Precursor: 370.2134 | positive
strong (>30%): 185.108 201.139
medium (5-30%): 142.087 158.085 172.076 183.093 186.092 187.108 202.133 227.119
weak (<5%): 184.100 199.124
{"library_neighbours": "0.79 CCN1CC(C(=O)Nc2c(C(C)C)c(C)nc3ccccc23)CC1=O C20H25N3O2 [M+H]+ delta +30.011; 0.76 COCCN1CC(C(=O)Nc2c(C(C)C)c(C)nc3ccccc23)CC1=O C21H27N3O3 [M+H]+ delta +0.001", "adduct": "[M+H]+", "formula": "C21H27N3O3", "smiles": "N(C(=O)C1CCCN(C(=O)OC)C1)c1c(C(C)C)c(C)nc2ccccc12", "name": "methyl 3-{[2-methyl-3-(propan-2-yl)quinolin-4-yl]carbamoyl}piperidine-1-carboxylate", "instrument": "Bruker timsTOF Pro 2", "collision_energy": "60 eV", "ccs": "187.2"}
